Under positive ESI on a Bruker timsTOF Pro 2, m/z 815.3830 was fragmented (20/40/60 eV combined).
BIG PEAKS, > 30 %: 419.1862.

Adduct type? [2M+Na]+
Suggest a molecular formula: C22H25FN4O2
